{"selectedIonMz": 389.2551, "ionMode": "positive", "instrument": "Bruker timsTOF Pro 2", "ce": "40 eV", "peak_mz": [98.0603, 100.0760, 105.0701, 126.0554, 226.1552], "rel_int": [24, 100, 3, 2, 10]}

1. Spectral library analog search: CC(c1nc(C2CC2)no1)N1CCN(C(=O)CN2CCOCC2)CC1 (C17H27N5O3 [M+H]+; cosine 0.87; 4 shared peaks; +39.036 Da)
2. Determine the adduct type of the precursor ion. [M+H]+
3. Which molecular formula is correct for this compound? C21H32N4O3
4. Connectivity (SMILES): C(CN1CCN(C(=O)CN2CCOCC2)CC1)C(=O)NC(C)c1ccccc1
